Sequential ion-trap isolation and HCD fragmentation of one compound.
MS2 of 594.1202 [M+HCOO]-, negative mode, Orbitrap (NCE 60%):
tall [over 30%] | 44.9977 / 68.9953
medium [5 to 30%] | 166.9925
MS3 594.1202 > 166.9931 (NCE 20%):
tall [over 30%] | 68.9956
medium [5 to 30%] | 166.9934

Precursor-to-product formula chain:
C25H22F6NO9- -(C22H21NO8)-> C3HF6O-
Deduce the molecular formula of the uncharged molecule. C24H21F6NO7. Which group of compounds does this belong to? Organoheterocyclic compounds > Benzodioxoles. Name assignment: KML-29. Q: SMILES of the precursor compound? O=C(OC(C(F)(F)F)C(F)(F)F)N1CCC(C(O)(c2ccc3c(c2)OCO3)c2ccc3c(c2)OCO3)CC1.
